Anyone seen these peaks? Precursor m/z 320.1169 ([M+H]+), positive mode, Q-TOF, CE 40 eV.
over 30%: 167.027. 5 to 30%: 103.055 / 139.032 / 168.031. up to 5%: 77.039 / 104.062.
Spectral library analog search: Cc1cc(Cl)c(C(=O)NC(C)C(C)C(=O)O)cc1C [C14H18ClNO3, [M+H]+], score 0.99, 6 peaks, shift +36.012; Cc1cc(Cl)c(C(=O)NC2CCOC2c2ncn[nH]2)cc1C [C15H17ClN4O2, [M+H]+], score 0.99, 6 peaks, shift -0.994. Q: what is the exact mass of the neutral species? 319.1088. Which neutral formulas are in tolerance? C12H19FN3O4P (-0.3 ppm), C11H15F2N5O4 (+1.3 ppm), C16H18ClN3O2 (+2.7 ppm), C9H15ClFN9O (+7.6 ppm); 55 CHNOPSFCl formulas within 10 ppm. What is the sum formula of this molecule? C16H18ClN3O2. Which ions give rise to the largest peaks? 167.027 C9H8ClO+; 139.032 C8H8Cl+; 103.055 C8H7+. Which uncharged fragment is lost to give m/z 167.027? C7H11N3O. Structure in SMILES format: Cc1noc(C2CCN(C(=O)c3cc(C)c(C)cc3Cl)C2)n1.
